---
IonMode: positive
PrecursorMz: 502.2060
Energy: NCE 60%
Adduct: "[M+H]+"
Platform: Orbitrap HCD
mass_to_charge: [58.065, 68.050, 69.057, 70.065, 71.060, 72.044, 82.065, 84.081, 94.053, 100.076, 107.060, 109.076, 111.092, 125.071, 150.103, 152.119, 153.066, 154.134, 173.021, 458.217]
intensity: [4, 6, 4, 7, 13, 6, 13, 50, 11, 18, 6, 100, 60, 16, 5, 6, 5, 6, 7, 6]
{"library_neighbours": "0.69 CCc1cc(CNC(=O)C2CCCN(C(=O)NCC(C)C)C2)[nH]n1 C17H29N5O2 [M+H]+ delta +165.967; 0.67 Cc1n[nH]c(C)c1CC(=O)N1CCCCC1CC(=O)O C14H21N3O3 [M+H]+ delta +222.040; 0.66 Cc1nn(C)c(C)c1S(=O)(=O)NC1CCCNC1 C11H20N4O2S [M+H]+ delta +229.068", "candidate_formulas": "C25H26F3N5O3 (-0.1 ppm), C33H28ClN3 (+3.1 ppm), C14H34F2N5O10P (-4.8 ppm); 138 CHNOPSFCl formulas within 5 ppm", "formula": "C25H26F3N5O3", "rdbe": "14", "class": "Anilides", "smiles": "c1(Cc2ccc(NC(=O)c3ccc(C(F)(F)F)cc3)cc2)nc(N(C)C)c(CC(=O)O)c(N(C)C)n1"}
